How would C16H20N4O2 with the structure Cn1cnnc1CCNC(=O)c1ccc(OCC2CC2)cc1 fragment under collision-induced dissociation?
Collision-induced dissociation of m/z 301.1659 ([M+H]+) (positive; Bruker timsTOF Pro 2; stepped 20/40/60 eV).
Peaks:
abundant [above 30% of base peak] | 110.071 [C5H8N3+] 121.029 [C7H5O2+] 175.076 [C11H11O2+]
less abundant [5-30%] | 93.034 [C6H5O+] 283.156 [C16H19N4O+] 301.166 [C16H21N4O2+]
low abundance [below 5%] | 65.039 [C5H5+]
